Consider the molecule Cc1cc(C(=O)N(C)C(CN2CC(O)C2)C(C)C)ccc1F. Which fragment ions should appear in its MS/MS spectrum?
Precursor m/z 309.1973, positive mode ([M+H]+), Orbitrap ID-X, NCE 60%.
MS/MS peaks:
INTENSE (30-100%): 137.040 [C8H6FO+]. MODERATE (5-30%): 58.029 [C2H4NO+] / 69.070 [C5H9+] / 150.071 [C9H9FN+] / 168.082 [C9H11FNO+] / 236.145 [C14H19FNO+]. FAINT (0-5%): 109.045 [C7H6F+].
